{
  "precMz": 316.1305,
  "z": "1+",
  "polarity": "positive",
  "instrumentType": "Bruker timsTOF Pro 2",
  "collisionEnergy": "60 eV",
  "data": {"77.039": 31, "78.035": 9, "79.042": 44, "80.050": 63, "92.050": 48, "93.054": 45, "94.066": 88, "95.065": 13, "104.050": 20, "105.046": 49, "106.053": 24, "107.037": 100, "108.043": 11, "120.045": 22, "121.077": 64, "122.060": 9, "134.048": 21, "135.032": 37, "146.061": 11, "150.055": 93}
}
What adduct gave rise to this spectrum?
[M+H]+
m/z 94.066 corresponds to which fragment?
C6H8N+
Diagnostic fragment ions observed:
77.039 = phenyl
Which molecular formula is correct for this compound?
C16H17N3O4
What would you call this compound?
2-methoxy-4-[2-(1-methyl-1H-pyrazol-4-yl)cyclopropaneamido]benzoic acid
SMILES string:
COc1cc(NC(=O)C2CC2c2cnn(C)c2)ccc1C(=O)O
